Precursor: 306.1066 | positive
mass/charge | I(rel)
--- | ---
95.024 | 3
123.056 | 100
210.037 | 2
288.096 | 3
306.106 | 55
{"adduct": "[M+H]+", "formula": "C12H14F3N3O3", "smiles": "CCn1cc(C(=O)N2CC(C(=O)O)C(C(F)(F)F)C2)cn1", "instrument": "Bruker timsTOF Pro 2", "collision_energy": "20 eV", "ccs": "163.8"}
